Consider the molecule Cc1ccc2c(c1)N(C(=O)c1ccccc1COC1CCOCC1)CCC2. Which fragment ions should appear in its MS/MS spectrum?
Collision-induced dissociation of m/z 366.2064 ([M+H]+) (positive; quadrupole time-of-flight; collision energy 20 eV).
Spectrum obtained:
85.0657[0.05] 135.0448[0.82] 148.1128[0.13] 160.1132[0.05] 219.1025[0.03] 232.1702[0.16] 264.1392[1.00] 366.2070[0.02]
